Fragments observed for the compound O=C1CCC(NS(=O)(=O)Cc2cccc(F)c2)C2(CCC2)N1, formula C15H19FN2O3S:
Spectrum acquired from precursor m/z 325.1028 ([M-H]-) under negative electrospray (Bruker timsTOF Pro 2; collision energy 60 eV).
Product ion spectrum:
mz[78.974]=100.0 [HNO2S-];mz[63.963]=67.1 [O2S-];mz[122.048]=21.8 [C6H6N2O-];mz[109.046]=17.9 [C7H6F-];mz[170.016]=16.6 [C6H6N2O2S-];mz[169.008]=14.9 [C6H5N2O2S-];mz[198.048]=9.3;mz[150.998]=4.0;mz[188.017]=3.5;mz[124.041]=3.1;mz[119.026]=2.9;mz[109.061]=2.7;mz[107.041]=2.7 [C3H9NOS-];mz[107.037]=2.5 [C6H5NO-];mz[82.030]=2.4 [C4H4NO-];mz[170.035]=2.3;mz[77.964]=2.3 [NO2S-];mz[171.013]=2.3;mz[123.058]=2.0
Ion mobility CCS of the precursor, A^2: 171.8
